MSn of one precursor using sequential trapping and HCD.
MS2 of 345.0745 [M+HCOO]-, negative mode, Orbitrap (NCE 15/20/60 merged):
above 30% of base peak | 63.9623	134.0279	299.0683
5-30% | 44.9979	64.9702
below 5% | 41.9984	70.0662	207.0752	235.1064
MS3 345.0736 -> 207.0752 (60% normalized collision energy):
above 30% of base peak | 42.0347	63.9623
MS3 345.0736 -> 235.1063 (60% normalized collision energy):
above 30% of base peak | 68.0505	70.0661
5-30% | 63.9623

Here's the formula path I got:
C11H16F3N2O5S- -(C3H6O4S)-> C8H10F3N2O-
C11H16F3N2O5S- -(CH2O4S)-> C10H14F3N2O-
formula: C10H15F3N2O3S
smiles: O=C(NCC1(C(F)(F)F)CC1)N1CCS(=O)(=O)CC1
